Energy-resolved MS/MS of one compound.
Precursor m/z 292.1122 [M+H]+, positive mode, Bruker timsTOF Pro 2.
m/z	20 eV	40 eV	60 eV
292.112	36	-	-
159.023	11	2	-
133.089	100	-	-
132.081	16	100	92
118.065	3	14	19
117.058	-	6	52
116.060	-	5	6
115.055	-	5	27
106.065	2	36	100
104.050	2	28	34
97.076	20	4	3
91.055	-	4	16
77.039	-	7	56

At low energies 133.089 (C9H11N+) dominates the spectrum; 106.065 (C7H8N+) does so at high energies.
Q: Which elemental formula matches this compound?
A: C14H17N3O2S
Q: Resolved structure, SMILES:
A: C=CCN(c1ccccc1)S(=O)(=O)c1cn(C)c(C)n1
Q: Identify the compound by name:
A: 1,2-dimethyl-N-phenyl-N-(prop-2-en-1-yl)-1H-imidazole-4-sulfonamide
